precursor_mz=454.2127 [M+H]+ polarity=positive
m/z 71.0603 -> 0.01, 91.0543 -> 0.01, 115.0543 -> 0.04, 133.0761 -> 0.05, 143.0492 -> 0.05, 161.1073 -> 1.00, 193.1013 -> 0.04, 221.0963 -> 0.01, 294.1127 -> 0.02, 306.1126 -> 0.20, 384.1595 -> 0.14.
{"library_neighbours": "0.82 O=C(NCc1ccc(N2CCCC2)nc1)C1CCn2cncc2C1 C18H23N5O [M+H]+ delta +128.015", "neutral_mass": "453.2052", "formula": "C28H27N3O3", "fragments": "384.1595 C25H22NO3+, 306.1126 C19H16NO3+, 161.1073 C10H13N2+", "smiles": "CCOc1ccc(N2C(=O)C3C(c4ccccc4)N4CCCN4C3(c3ccccc3)C2=O)cc1", "name": "2-(4-ethoxyphenyl)-3a,9-diphenylperhydro-pyrazolo[1,2-a]pyrrolo[3,4-c]pyrazole-1,3-dione", "instrument": "Orbitrap ID-X", "collision_energy": "NCE 30"}
